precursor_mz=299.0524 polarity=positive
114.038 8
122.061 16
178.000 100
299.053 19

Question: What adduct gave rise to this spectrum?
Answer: [M+H]+
Question: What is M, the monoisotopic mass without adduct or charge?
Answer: 298.0446
Question: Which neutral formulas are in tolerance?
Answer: C11H14Cl2F2N2O (0.0 ppm), C12H14N2O3S2 (+1.8 ppm), C15H5F3N4 (-5.1 ppm), C8H14ClF3O6 (+6.8 ppm), C12H17ClF2S2 (+7.7 ppm); 66 CHNOPSFCl formulas within 10 ppm
Question: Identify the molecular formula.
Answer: C12H14N2O3S2
Question: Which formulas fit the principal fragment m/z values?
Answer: 178.000 C5H8NO2S2+; 122.061 C7H8NO+; 114.038 C5H8NS+
Question: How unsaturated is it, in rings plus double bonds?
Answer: 7
Question: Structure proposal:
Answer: O=S(=O)(Nc1c(C)cccc1O)c1sc(C)nc1C
Question: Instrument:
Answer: Bruker timsTOF Pro 2
Question: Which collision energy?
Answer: 20 eV
Question: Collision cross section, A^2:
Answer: 161.3
